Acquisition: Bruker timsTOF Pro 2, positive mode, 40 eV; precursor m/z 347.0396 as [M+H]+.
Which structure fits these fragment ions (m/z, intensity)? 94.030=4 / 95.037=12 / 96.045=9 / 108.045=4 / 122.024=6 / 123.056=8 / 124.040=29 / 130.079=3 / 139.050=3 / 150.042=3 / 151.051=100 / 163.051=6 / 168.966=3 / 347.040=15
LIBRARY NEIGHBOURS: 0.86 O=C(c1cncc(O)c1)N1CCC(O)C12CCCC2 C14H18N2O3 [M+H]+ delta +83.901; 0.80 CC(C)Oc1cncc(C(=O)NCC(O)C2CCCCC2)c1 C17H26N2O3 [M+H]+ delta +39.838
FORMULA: C16H15BrN2O2
PRECURSOR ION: C16H16BrN2O2+
SMILES: O=C(c1cncc(O)c1)N1CC(Cc2ccc(Br)cc2)C1
